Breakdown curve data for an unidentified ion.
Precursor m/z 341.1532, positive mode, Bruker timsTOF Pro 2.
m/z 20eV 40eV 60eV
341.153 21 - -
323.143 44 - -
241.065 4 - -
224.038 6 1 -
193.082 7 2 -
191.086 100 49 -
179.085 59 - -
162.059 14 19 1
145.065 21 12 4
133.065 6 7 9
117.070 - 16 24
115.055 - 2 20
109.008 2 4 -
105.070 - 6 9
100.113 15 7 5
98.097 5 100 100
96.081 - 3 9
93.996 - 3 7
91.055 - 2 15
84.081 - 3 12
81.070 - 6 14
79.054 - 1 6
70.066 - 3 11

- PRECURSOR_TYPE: [M+H]+
- Interpreted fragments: 323.143 C16H23N2O3S+, 162.059 C6H12NO2S+, 145.065 C10H9O+, 117.070 C9H9+, 115.055 C9H7+, 100.113 C6H14N+, 98.097 C6H12N+, 91.055 C7H7+
- Best-fit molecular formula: C16H24N2O4S
- Output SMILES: CC1CCCCN1S(=O)(=O)NCC(Cc1ccccc1)C(=O)O
